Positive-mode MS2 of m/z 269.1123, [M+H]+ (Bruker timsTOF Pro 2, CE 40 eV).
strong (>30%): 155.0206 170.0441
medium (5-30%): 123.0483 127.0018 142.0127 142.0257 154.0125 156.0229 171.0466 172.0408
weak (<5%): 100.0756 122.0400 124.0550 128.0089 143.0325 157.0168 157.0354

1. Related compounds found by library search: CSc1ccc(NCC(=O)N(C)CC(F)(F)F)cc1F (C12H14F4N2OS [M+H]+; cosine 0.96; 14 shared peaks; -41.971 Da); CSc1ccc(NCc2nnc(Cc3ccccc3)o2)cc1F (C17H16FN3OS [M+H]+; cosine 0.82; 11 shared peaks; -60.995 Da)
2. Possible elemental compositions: C7H17ClN6O3 (-0.2 ppm), C13H17FN2OS (+1.7 ppm), C10H15F3N2O3 (+5.8 ppm); 23 CHNOPSFCl formulas within 10 ppm
3. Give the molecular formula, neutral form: C13H17FN2OS
4. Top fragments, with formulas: 170.0441 C8H9FNS+, 155.0206 C7H6FNS+, 142.0127 C6H5FNS+
5. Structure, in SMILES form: c1(F)cc(NCC(=O)NCC2CC2)ccc1SC
